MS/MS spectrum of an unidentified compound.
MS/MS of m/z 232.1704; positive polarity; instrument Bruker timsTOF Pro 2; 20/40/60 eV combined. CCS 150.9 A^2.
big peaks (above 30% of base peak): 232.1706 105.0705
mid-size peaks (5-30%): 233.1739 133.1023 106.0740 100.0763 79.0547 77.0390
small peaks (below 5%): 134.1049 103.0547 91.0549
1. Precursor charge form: [M+H-NH3]+
2. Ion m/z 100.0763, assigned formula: C5H10NO+
3. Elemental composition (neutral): C15H24N2O
4. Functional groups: amide, primary amine, benzene ring
5. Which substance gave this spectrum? 4-amino-N-methyl-N-[1-(4-methylphenyl)propan-2-yl]butanamide
6. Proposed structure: Cc1ccc(CC(C)N(C)C(=O)CCCN)cc1
